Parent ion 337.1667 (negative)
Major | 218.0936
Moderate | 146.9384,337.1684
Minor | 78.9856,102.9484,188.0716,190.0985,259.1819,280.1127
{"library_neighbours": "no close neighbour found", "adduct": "[M-H]-", "candidate_formulas": "C9H20F2N10O2 (+0.3 ppm), C19H30OS2 (+0.5 ppm), C19H22N4O2 (-0.9 ppm), C16H26ClF3N2 (+0.9 ppm); 19 CHNOPSFCl formulas within 5 ppm", "formula": "C19H22N4O2", "smiles": "Cc1ccc(N2CC(C(=O)Nc3c4c(nn3C)CCC4)CC2=O)cc1", "instrument": "Orbitrap ID-X", "collision_energy": "30% (normalized)"}
